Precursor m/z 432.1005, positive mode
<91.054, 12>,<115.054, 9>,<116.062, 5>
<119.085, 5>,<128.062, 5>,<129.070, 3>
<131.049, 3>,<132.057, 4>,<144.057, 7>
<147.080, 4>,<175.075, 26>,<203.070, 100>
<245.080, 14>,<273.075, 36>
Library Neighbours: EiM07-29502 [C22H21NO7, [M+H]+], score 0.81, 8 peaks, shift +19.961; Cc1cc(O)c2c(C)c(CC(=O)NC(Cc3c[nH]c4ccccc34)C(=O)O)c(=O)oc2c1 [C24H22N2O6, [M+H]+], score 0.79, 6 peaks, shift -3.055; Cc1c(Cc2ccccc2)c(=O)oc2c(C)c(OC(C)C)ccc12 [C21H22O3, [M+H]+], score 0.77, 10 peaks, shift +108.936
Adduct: [M+H]+
Candidate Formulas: C13H20F6NO6P (0.0 ppm), C19H21F3NO3PS (+0.1 ppm), C22H19ClFNO5 (-0.8 ppm), C15H18F5N3O4S (-1.4 ppm), C25H18ClNO4 (+1.8 ppm); 132 CHNOPSFCl formulas within 5 ppm
Formula: C22H19ClFNO5
Diagnostic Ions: 91.054 = benzyl/tropylium
Smiles: CC(=O)Oc1cc(C)cc2oc(=O)c(CC(=O)NCc3c(F)cccc3Cl)c(C)c12
Instrument: Orbitrap ID-X, MSn scans merged into one pseudo-MS2
Collision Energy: NCE 15/20/40/60 merged
